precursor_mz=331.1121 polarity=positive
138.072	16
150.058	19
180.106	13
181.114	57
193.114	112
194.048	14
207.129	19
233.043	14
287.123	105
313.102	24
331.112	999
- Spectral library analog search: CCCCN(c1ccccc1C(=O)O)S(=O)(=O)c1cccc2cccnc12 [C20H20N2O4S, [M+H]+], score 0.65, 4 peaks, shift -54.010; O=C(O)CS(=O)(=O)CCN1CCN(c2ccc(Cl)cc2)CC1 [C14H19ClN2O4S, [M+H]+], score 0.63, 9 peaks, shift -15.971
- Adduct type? [M+H]+
- Formulas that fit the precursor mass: C14H19FN2O4S (-0.4 ppm), C17H15F5O (+1.6 ppm), C16H23ClO3S (-2.5 ppm); 34 CHNOPSFCl formulas within 5 ppm
- Chemical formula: C14H19FN2O4S
- Determine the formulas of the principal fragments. 287.123 C13H20FN2O2S+, 193.114 C11H14FN2+, 181.114 C10H14FN2+
- Inferred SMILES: O=C(O)CS(=O)(=O)CCN1CCN(c2ccc(F)cc2)CC1
- MS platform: Orbitrap ID-X
- Energy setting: 20% (normalized)
